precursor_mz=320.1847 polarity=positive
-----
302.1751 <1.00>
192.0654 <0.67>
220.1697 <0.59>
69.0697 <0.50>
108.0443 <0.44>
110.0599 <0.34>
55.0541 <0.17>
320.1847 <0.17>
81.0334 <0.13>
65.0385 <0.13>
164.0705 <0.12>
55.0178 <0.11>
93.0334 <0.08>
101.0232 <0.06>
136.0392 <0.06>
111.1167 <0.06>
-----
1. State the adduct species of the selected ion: [M+H]+
2. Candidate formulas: C19H26FNS (+1.3 ppm), C11H22FN7O3 (+1.9 ppm), C16H27F2NOS (-2.3 ppm), C9H24F3N7S (+2.6 ppm), C18H25NO4 (-2.9 ppm); 10 CHNOPSFCl formulas within 5 ppm
3. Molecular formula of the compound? C18H25NO4
4. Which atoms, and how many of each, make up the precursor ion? C18H26NO4+
5. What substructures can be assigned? carboxylic acid, amide, benzene ring
6. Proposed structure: O=C(O)CCC(=O)Nc1ccc(OCCC2CCCCC2)cc1
7. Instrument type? Orbitrap ID-X, MSn scans merged into one pseudo-MS2
8. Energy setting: stepped or merged NCE 20/30/40/60
